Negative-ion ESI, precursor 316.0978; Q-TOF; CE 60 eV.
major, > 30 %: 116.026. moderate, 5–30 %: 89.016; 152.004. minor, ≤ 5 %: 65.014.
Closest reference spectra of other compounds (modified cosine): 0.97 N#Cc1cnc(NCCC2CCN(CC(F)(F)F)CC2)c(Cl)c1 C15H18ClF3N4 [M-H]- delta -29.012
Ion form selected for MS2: [M-H]-
So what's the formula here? C15H16ClN5O
Compound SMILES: Cn1cc(C2OCCC2CNc2ncc(C#N)cc2Cl)cn1
